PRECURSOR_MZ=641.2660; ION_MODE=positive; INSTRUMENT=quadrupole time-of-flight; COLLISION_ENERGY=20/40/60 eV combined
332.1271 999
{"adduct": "[2M+Na]+", "formula": "C16H20FNO4", "fragments": "332.1271 C16H20FNNaO4+"}
